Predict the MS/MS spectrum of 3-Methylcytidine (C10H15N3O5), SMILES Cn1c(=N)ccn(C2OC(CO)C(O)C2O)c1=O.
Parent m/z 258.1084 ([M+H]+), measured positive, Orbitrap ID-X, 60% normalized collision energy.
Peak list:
ProductMz|relative abundance|annotation
95.0236|0.04|C4H3N2O+
109.0393|0.17|C5H5N2O+
126.0658|1.00|C5H8N3O+
